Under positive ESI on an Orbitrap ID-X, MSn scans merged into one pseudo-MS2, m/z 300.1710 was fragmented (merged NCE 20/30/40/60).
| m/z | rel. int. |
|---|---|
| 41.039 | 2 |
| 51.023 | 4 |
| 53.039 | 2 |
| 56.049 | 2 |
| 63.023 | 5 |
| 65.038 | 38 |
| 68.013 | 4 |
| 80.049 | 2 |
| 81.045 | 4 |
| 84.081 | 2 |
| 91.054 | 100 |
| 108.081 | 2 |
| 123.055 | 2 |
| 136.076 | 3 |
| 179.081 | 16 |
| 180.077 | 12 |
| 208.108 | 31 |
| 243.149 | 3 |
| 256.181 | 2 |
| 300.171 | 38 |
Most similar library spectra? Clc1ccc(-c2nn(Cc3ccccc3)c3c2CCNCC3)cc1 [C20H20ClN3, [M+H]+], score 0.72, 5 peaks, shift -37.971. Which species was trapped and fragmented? [M+H]+. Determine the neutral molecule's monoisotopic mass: 299.1634. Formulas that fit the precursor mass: C9H23ClFN7O (+0.2 ppm), C8H23FN7O2P (+0.8 ppm), C10H21N9S (-1.1 ppm), C17H21N3O2 (+1.2 ppm), C16H26ClNO2 (-5.0 ppm); 12 CHNOPSFCl formulas within 5 ppm. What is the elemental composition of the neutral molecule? C17H21N3O2. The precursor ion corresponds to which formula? C17H22N3O2+. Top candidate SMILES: Cn1c(=O)cc(N2CCCCC2)n(Cc2ccccc2)c1=O.
